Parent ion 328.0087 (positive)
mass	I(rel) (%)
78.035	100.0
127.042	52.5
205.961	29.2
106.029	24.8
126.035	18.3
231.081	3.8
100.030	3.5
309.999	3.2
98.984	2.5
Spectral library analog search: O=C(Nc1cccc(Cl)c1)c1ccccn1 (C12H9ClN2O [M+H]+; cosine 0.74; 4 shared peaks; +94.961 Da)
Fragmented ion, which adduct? [M+H]+
Q: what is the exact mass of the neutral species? 327.0007
Which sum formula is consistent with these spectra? C15H10BrN3O
Which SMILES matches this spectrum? c1(NC(=O)c2cccnc2)ccc(Br)c2cccnc12
Instrument: Bruker timsTOF Pro 2
CE: 60 eV
CCS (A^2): 162.9
